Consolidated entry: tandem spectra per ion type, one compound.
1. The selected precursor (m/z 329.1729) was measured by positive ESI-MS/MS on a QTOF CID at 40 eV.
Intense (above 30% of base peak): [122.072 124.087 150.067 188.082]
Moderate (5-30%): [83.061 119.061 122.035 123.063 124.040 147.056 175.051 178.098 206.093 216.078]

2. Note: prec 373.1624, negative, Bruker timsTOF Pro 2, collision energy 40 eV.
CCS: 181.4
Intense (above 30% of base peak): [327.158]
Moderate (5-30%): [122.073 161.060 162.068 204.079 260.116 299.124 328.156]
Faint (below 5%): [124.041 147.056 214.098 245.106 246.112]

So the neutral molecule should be 328.1656 from 329.1729 as [M+H]+; 328.1642 from 373.1624 as [M+HCOO]-.
What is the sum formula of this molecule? C16H20N6O2. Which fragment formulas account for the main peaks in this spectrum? from the [M+HCOO]- precursor, 327.158 C16H19N6O2-, 299.124 C14H15N6O2-, 260.116 C12H14N5O2-, 204.079 C10H10N3O2-, 122.073 C6H8N3-. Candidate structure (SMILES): CN1C(=O)CC(C(=O)N2CCCc3n[nH]cc32)C1c1nccn1C.
